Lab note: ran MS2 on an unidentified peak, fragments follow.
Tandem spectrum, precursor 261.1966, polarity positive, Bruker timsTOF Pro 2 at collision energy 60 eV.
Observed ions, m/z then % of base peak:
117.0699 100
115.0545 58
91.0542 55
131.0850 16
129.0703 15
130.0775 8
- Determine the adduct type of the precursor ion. [M+H]+
- MONOISOTOPIC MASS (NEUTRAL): 260.1889
- Give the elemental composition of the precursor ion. C16H25N2O+
- Which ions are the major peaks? 131.0850 C10H11+; 130.0775 C10H10+; 129.0703 C10H9+; 117.0699 C9H9+; 115.0545 C9H7+; 91.0542 C7H7+
- Deduce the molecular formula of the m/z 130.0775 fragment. C10H10+
- Chemical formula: C16H24N2O
- Equivalents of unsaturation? 6
- Structure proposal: CC(CN)C(=O)NC(C)c1ccc2c(c1)CCCC2
